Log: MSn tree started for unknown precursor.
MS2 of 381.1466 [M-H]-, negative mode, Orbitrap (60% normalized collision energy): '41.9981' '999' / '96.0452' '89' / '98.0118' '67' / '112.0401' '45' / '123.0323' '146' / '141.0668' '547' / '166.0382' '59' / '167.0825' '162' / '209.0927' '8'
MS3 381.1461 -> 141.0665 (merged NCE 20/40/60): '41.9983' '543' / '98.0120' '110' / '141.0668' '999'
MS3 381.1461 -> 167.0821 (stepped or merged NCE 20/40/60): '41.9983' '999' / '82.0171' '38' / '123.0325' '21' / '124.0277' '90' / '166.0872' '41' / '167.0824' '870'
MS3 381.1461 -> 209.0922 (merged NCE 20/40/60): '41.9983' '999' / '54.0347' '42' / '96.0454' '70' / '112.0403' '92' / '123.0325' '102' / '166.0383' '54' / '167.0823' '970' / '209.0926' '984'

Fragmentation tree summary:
C18H22FN2O6- -(C12H13FO4)-> C6H9N2O2-
C18H22FN2O6- -(C10H11FO4)-> C8H11N2O2-
C18H22FN2O6- -(C8H9FO3)-> C10H13N2O3-
What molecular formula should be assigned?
C18H23FN2O6
Q: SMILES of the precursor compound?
CC(C)C(NC(=O)OCc1ccccc1)C(=O)NC(CC(=O)O)C(=O)CF
